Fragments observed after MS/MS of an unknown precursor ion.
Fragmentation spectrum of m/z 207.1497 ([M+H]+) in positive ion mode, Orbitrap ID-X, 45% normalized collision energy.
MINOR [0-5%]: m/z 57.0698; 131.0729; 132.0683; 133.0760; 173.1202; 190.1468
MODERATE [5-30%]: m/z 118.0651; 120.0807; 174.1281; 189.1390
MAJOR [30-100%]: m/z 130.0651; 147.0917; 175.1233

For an [M+H]+ ion, the uncharged species has mass 207.1497 - 1.0073 = 206.1424 Da.
Only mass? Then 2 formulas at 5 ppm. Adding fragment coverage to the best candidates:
C12H18N2O +2.5 ppm, 55%
C9H19FN2O2 -3.1 ppm, 1%
Formula C12H18N2O matches the most product ion signal (+2.5 ppm, 5 rings plus double bonds).
Major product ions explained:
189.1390 C12H17N2+, loss of water (H2O)
175.1233 C11H15N2+, loss of CH4O
147.0917 C9H11N2+, loss of C3H8O
130.0651 C9H8N+, loss of C3H11NO
120.0807 C8H10N+, loss of C4H9NO
Product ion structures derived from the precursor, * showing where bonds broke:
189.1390 *NC=Nc1ccc(CCCC)cc1C
147.0917 *Cc1ccc(N=CN*)c(C)c1
130.0651 *C=Nc1ccc(C*)cc1C
120.0807 *C=Nc1ccc(*)cc1C
Solution: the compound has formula C12H18N2O and SMILES CCCCc1ccc(N=CNO)c(C)c1.
